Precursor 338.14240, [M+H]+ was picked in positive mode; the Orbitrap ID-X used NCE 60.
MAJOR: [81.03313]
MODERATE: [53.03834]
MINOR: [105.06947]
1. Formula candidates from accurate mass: C7H19ClF3N9O (-0.6 ppm), C17H23NO4S (+1.0 ppm), C11H24N5O3PS (+4.1 ppm); 24 CHNOPSFCl formulas within 5 ppm
2. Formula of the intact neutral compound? C17H23NO4S
3. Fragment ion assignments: 81.03313 C5H5O+, 53.03834 C4H5+
4. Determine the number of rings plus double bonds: 7
5. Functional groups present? sulfonamide, benzene ring, furan
6. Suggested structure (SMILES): CCCCOc1cc(C)c(C)cc1S(=O)(=O)NCc1ccco1
7. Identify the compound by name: [(2-butoxy-4,5-dimethylphenyl)sulfonyl](2-furylmethyl)amine
